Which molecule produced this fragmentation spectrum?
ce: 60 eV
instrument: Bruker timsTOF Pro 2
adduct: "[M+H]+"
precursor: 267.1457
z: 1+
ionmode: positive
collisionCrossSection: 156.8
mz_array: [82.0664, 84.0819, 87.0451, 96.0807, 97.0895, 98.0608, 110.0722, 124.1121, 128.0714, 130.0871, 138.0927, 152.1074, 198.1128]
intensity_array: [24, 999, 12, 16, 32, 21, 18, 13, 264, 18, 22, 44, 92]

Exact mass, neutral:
266.1379
Dominant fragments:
198.1128 C10H16NO3+, 152.1074 C9H14NO+, 128.0714 C6H10NO2+, 97.0895 C6H11N+, 84.0819 C5H10N+
Elemental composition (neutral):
C12H18N4O3
Q: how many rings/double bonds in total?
6
Which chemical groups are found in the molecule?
carboxylic acid; amide; piperidine
SMILES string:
O=C(O)C1CCCCN1C(=O)CCCn1cncn1
